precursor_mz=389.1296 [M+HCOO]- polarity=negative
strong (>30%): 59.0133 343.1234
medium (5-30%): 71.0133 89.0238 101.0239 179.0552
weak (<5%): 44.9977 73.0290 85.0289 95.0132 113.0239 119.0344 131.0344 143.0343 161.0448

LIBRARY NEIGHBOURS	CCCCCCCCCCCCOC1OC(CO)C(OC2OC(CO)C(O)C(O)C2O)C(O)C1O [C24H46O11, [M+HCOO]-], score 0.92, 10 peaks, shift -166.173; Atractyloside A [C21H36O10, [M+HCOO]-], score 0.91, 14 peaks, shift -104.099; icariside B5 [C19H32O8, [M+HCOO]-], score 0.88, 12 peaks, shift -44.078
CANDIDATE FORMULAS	C12H24O11 (-1.3 ppm), C14H27ClFO4P (-1.6 ppm), C17H26ClO3P (+1.7 ppm), C22H17FN2O (-3.2 ppm), C12H21ClN8S (+4.5 ppm); 32 CHNOPSFCl formulas within 5 ppm
FORMULA	C12H24O11
PRECURSOR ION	C13H25O13-
FRAGMENTS	343.1234 C12H23O11-, 179.0552 C6H11O6-, 59.0133 C2H3O2-
DIAGNOSTIC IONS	113.0239 = hexuronic-acid or hexose ring fragment; 59.0133 = acetate or sugar cross-ring ion
CLASS	Fatty acyl glycosides
SMILES	OCC(O)C(O)C(OC1OC(CO)C(O)C(O)C1O)C(O)CO
REPORTED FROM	Helianthus annuus
INSTRUMENT	Orbitrap ID-X
COLLISION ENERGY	merged NCE 15/20/60
